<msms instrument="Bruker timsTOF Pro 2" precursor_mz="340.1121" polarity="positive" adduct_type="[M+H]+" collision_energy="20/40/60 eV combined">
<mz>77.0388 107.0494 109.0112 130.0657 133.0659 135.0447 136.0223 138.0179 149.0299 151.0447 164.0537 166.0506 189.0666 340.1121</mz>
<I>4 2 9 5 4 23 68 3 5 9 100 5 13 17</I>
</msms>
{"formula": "C18H17N3O2S", "smiles": "COc1ccc(-c2nnc(CN3CCSc4ccccc43)o2)cc1", "name": "4-{[5-(4-methoxyphenyl)-1,3,4-oxadiazol-2-yl]methyl}-3,4-dihydro-2H-1,4-benzothiazine"}
